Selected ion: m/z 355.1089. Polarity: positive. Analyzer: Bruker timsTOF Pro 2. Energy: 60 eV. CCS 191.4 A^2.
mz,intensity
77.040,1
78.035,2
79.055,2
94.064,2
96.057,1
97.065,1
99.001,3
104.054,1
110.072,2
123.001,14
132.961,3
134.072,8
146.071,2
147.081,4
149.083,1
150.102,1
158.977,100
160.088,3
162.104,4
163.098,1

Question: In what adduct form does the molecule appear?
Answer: [M+H]+
Question: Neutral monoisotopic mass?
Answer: 354.1014
Question: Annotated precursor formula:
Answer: C16H21Cl2N4O+
Question: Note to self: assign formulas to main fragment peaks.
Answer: 158.977 C7H5Cl2+; 123.001 C7H4Cl+
Question: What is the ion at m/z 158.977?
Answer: C7H5Cl2+
Question: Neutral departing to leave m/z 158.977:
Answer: C9H16N4O
Question: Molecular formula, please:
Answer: C16H20Cl2N4O
Question: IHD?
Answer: 8
Question: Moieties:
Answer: alcohol, secondary amine, benzene ring, aryl chloride
Question: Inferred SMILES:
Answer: C1(O)CC(c2nnc(C)[nH]2)CC1CNCc1ccc(Cl)c(Cl)c1
